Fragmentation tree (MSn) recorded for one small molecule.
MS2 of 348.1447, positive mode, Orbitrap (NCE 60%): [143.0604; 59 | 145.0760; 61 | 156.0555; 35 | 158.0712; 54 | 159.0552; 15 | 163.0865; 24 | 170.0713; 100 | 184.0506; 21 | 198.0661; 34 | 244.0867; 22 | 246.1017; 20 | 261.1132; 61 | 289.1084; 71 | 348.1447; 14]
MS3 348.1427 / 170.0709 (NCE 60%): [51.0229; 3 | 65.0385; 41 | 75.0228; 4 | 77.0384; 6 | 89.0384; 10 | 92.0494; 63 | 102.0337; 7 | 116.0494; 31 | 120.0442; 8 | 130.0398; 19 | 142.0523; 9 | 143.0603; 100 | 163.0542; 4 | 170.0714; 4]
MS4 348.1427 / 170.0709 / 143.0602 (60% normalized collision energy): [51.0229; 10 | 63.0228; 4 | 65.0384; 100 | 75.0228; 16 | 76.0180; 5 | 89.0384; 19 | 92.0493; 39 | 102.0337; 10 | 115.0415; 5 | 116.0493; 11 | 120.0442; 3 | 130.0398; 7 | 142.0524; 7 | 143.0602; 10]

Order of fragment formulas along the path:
C19H18N5O2+, minus C9H10N2O2 gives C10H8N3+, minus CHN gives C9H7N2+
- How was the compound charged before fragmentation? [M+H]+
- Assigned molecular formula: C19H17N5O2
- Identify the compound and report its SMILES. CNC(=O)c1cccc(N2CC(O)=C(c3nc4ccccc4[nH]3)C2=N)c1
